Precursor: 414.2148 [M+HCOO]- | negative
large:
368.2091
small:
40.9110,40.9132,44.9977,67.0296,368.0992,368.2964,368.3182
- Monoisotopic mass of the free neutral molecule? 369.2165
- Which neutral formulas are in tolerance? C20H27N5O2 (+0.3 ppm), C12H29ClFN9O (-0.4 ppm), C12H31N7O4S (+2.1 ppm), C15H30F3N5S (-2.2 ppm), C15H27F4N5O (+3.9 ppm); 17 CHNOPSFCl formulas within 5 ppm
- Which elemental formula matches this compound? C20H27N5O2
- Exercise: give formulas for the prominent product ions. 368.2091 C20H26N5O2-
- how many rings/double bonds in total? 10
- Functional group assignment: amide; pyridine; imidazole
- Structure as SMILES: CC(CC(=O)NCc1cccnc1-n1ccnc1)NC(=O)C1CCCCC1
- Which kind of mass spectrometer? Orbitrap ID-X
- CE: 15% (normalized)
